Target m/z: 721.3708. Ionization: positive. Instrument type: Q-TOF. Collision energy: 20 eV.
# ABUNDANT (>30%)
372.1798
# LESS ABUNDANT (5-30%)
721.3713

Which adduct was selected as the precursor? [2M+Na]+. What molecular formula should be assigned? C20H23N5O.
